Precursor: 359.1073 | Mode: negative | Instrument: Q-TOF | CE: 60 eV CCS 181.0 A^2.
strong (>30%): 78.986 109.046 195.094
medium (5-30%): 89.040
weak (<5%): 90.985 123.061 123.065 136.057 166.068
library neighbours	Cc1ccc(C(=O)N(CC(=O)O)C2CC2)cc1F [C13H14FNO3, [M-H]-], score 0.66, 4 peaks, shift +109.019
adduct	[M+HCOO]-
neutral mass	314.1100
formula	C14H19FN2O3S
smiles	Cc1ccc(CNC(=O)CN2CCS(=O)(=O)CC2)cc1F
name	2-(1,1-dioxo-1lambda6-thiomorpholin-4-yl)-N-[(3-fluoro-4-methylphenyl)methyl]acetamide
